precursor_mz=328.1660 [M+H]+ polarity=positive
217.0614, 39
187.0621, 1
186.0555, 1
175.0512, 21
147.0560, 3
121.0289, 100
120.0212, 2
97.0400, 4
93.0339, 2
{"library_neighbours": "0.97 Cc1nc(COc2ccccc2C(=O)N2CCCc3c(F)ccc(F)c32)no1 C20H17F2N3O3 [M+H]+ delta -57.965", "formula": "C18H21N3O3", "fragments": "217.0614 C11H9N2O3+, 175.0512 C9H7N2O2+, 121.0289 C7H5O2+, 97.0400 C4H5N2O+", "groups": "amide; benzene ring; pyrrolidine", "smiles": "Cc1nc(COc2ccccc2C(=O)N2CC3CCCC3C2)no1", "instrument": "Bruker timsTOF Pro 2", "collision_energy": "40 eV", "ccs": "175.6"}
